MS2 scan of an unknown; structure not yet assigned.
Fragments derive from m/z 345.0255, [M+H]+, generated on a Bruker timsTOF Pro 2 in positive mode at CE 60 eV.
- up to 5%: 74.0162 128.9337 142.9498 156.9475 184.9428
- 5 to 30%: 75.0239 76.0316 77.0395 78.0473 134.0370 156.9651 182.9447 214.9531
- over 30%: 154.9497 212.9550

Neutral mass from [M+H]+: 345.0255 - 1.0073 = 344.0182 Da.
Elemental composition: C13H14BrFN2O3, +3.0 ppm, RDBE 7.
Peak-by-peak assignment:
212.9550 C8H6BrO2+, loss of C5H9FN2O
156.9651 C6H6Br+, loss of C7H9FN2O3
154.9497 C6H4Br+, loss of C7H11FN2O3
Matched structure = (2S,4R)-1-[(6-bromo-1,3-dioxaindan-5-yl)methyl]-4-fluoropyrrolidine-2-carboxamide, C13H14BrFN2O3, NC(=O)C1CC(F)CN1Cc1cc2c(cc1Br)OCO2
